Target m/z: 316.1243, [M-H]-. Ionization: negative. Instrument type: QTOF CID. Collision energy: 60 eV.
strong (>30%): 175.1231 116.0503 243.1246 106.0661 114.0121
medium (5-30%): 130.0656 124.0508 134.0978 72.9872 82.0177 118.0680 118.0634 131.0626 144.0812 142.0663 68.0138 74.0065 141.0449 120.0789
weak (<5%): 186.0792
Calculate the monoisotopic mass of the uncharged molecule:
317.1310
Proposed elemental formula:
C15H19N5OS
In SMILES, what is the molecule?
Cc1nnc(NC(=O)N2Cc3ccccc3N(C)CC2C)s1
